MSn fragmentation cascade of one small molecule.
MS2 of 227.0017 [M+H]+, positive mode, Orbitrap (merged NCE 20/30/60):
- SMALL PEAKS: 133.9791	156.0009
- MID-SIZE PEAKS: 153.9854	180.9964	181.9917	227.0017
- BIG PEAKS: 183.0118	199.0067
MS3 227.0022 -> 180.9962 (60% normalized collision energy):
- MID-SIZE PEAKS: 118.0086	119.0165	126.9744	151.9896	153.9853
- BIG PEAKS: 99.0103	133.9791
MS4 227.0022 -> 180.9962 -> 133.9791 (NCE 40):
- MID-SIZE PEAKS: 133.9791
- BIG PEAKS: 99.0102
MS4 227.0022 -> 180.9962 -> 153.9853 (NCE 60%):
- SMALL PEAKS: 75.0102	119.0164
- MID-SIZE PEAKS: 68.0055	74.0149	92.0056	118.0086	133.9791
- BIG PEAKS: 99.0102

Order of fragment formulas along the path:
C9H5ClFN2O2+ -(CH2O2)-> C8H3ClFN2+ -(CH2FN)-> C7HClN+
C9H5ClFN2O2+ -(CH2O2)-> C8H3ClFN2+ -(CHN)-> C7H2ClFN+
Best-fit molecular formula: C9H4ClFN2O2. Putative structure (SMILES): c1c(F)c(Cl)cc2cnc(C(=O)O)nc12.
